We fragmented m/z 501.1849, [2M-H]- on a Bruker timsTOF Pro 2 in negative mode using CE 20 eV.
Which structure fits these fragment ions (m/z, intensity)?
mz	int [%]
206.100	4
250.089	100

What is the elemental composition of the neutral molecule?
C13H14FNO3
